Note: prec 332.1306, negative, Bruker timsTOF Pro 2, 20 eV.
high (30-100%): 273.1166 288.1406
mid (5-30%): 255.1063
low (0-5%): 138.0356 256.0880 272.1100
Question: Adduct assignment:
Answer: [M-H]-
Question: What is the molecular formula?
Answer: C18H20FNO4
Question: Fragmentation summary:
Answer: 288.1406 C17H19FNO2-, 272.1100 C16H15FNO2-
Question: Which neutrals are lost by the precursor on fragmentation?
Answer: CO2 (carbon dioxide) to 288.1406
Question: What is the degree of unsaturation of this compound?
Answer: 9
Question: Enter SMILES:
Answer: COc1ccc(C(NC(=O)C2CC3C=CC2CC3)C(=O)O)cc1F
